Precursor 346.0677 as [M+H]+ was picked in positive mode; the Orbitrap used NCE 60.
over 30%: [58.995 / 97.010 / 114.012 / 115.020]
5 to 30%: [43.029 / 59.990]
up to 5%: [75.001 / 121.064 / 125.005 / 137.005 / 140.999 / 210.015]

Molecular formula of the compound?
C16H15N3O2S2
Proposed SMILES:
Cc1ccc(OCc2nnc(NC(=O)Cc3cccs3)s2)cc1
